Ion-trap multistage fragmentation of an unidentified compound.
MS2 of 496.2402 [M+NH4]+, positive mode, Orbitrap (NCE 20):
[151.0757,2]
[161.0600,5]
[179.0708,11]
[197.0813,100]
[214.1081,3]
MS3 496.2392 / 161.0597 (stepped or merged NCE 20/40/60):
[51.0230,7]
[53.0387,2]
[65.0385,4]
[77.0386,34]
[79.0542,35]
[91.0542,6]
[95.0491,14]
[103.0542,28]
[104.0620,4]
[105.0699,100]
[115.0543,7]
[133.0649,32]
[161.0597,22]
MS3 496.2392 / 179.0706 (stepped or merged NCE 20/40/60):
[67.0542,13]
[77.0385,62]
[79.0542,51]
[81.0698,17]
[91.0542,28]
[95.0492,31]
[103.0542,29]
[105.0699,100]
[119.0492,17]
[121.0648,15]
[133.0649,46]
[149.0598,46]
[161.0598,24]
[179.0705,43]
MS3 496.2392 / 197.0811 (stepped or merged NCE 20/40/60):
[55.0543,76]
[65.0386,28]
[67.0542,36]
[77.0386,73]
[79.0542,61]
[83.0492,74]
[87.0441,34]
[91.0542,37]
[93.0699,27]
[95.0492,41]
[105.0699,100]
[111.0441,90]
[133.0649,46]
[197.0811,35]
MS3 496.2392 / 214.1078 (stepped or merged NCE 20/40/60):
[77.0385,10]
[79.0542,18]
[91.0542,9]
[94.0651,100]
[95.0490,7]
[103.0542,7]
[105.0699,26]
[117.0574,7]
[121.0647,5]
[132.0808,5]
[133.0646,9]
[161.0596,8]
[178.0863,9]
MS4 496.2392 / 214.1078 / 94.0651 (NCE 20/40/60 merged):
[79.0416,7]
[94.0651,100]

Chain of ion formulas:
C21H38NO12+, minus C11H29NO10 gives C10H9O2+
C21H38NO12+, minus C11H27NO9 gives C10H11O3+
C21H38NO12+, minus C11H25NO8 gives C10H13O4+
Elemental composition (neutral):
C21H34O12
NP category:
Terpenoids; Monoterpenoids; Iridoids monoterpenoids
Record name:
Kanokoside B
Inferred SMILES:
CC(C)CC(=O)OC1OC=C(COC2OC(CO)C(O)C(O)C2O)C2CC(O)C(O)(CO)C12
